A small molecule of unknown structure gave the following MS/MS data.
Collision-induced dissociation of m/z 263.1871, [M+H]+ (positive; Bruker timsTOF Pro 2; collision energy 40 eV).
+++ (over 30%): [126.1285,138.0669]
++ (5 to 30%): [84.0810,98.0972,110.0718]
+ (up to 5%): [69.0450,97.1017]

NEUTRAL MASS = 262.1794
PRECURSOR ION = C14H23N4O+
FRAGMENTS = 138.0669 C6H8N3O+, 126.1285 C8H16N+, 110.0718 C5H8N3+, 98.0972 C6H12N+, 84.0810 C5H10N+
DIAGNOSTIC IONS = 84.0810 = tetrahydropyridinium (piperidine type)
FORMULA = C14H22N4O
RDBE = 6
GROUPS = urea; piperidine; pyrazole
SMILES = C1CN(C(=O)Nc2cc(C)n(C)n2)CCC12CCC2
NAME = N-(1,5-dimethyl-1H-pyrazol-3-yl)-7-azaspiro[3.5]nonane-7-carboxamide
